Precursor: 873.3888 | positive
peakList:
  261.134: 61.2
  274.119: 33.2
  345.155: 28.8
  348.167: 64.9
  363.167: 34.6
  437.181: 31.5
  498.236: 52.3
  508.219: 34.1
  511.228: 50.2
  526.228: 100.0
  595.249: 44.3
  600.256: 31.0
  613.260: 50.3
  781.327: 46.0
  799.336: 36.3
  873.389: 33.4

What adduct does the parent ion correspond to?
[M+H]+
Give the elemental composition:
C42H52N10O11
Can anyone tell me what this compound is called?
Leucokinin VIII
Structure, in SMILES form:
CC(NC(=O)CN)C(=O)NC(CO)C(=O)NC(Cc1ccccc1)C(=O)NC(Cc1ccc(O)cc1)C(=O)NC(CO)C(=O)NC(Cc1c[nH]c2ccccc12)C(=O)NCC(N)=O
Instrument:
Orbitrap ID-X
Energy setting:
20% (normalized)
